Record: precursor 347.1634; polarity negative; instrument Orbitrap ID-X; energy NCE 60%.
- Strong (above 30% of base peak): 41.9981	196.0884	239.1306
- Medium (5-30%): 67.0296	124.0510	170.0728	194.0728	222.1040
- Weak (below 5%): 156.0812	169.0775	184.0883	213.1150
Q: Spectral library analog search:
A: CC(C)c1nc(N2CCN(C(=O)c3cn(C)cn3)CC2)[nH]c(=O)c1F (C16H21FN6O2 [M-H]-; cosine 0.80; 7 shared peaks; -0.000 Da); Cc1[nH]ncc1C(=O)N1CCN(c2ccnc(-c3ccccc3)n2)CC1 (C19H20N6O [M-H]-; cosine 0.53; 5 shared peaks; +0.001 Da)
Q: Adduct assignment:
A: [M-H]-
Q: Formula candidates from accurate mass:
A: C16H21FN6O2 (-0.9 ppm), C18H24F4O2 (-1.6 ppm), C13H22F2N6O3 (-4.2 ppm); 28 CHNOPSFCl formulas within 5 ppm
Q: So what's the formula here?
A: C16H21FN6O2
Q: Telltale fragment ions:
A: 41.9981 = cyanate
Q: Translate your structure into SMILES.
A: c1(N2CCN(C(=O)Cn3cccn3)CC2)nc(C(C)C)c(F)c(=O)[nH]1
Q: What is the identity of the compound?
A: 5-fluoro-6-(propan-2-yl)-2-{4-[2-(1H-pyrazol-1-yl)acetyl]piperazin-1-yl}-3,4-dihydropyrimidin-4-one
